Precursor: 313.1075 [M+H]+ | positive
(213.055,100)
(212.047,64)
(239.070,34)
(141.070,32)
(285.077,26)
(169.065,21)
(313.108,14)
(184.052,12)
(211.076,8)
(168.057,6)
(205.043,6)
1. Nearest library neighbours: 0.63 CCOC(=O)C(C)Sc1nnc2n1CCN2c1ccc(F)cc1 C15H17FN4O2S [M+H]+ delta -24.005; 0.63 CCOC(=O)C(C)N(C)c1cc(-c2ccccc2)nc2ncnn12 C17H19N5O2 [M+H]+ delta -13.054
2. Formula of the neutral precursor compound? C18H16O5
3. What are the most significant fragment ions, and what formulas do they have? 285.077 C16H13O5+, 239.070 C15H11O3+, 213.055 C13H9O3+, 212.047 C13H8O3+, 211.076 C14H11O2+, 184.052 C12H8O2+, 169.065 C12H9O+, 168.057 C12H8O+
4. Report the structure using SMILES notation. CCOC(=O)C(C)Oc1ccc2c(c1)oc(=O)c1ccccc12
5. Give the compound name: ethyl 2-(6-oxobenzo[c]chromen-3-yl)oxypropanoate
6. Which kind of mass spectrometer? Orbitrap ID-X
7. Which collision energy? NCE 45%
